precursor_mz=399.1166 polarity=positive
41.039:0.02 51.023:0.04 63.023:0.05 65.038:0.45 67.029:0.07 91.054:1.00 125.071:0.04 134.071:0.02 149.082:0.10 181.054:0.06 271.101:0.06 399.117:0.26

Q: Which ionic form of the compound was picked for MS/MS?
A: [M+H]+
Q: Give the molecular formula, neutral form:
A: C17H18N8S2
Q: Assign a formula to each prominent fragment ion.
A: 181.054 C7H9N4S+, 149.082 C7H9N4+, 91.054 C7H7+
Q: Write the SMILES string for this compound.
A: Cc1cc(C)n2nc(SCc3nnc(SCc4ccccc4)n3N)nc2n1
Q: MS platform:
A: Orbitrap ID-X, MSn scans merged into one pseudo-MS2
Q: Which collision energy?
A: merged NCE 20/40/45/60
